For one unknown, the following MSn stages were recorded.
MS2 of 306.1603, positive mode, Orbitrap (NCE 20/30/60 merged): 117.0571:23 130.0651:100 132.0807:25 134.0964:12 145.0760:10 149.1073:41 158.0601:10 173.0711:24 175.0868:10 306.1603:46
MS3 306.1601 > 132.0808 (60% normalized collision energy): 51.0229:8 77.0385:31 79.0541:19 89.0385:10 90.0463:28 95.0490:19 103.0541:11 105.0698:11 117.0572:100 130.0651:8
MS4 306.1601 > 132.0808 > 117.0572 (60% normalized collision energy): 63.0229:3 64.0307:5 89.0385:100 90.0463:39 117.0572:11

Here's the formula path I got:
C19H20N3O+ -(C10H10N2O)-> C9H10N+ -(CH3)-> C8H7N+
Q: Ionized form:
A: [M+H]+
Q: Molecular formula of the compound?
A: C19H19N3O
Q: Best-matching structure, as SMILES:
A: c1ccc2[nH]cc(CC(=O)NN=Cc3ccc(C)cc3C)c2c1
